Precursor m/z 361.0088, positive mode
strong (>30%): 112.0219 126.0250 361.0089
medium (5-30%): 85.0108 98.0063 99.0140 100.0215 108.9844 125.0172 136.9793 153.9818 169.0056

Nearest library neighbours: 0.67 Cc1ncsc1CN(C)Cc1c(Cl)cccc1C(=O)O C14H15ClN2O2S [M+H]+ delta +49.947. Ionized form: [M+H]+. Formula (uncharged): C13H13ClN2O4S2. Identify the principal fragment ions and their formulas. 126.0250 C5H6N2S+; 112.0219 C5H6NS+; 99.0140 C4H5NS+. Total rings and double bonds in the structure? 8. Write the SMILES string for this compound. COC(=O)c1ccc(S(=O)(=O)NCCc2cscn2)cc1Cl. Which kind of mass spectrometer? Bruker timsTOF Pro 2. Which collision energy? 20/40/60 eV combined. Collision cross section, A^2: 182.5.
